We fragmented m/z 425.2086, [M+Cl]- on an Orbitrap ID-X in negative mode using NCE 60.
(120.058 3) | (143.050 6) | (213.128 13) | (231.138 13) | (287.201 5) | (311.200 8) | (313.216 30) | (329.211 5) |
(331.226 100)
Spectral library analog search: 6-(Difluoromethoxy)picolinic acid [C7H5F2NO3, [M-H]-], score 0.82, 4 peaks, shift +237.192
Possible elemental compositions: C16H31FN6O4 (+0.3 ppm), C17H27FN10 (-3.1 ppm), C23H34O5 (-3.7 ppm), C16H34ClF3N4O (+4.8 ppm); 20 CHNOPSFCl formulas within 5 ppm
Candidate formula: C23H34O5
Superclass/class: Benzene and substituted derivatives / Phenoxyacetic acid derivatives
SMILES: CCCCCC(O)CCC1C(O)CC2Cc3c(cccc3OCC(=O)O)CC21
Compound: Treprostinil
